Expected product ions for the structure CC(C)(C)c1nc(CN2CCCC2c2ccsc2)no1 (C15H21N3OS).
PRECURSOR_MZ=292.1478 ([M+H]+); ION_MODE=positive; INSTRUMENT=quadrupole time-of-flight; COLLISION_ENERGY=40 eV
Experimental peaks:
(166.069,20%);(137.042,95%);(135.027,12%);(103.055,19%);(97.011,100%);(91.054,6%);(68.049,6%)
Ion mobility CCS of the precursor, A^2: 171.6
